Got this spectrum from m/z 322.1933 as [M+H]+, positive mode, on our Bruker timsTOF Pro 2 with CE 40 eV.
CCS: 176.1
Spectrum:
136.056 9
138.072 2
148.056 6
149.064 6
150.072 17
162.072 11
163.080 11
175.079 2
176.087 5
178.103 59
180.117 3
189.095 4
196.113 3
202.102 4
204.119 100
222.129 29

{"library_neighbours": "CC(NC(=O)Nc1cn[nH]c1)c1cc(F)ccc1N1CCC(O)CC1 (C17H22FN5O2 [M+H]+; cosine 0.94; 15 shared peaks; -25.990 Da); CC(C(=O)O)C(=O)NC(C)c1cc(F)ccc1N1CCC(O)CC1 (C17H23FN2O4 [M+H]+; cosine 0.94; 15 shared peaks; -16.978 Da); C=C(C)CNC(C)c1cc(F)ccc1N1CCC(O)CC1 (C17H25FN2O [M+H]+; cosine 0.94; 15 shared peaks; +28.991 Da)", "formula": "C17H24FN3O2", "rdbe": "7", "smiles": "N(C(=O)NCC=C)C(C)c1cc(F)ccc1N1CCC(O)CC1", "name": "1-{1-[5-fluoro-2-(4-hydroxypiperidin-1-yl)phenyl]ethyl}-3-(prop-2-en-1-yl)urea"}
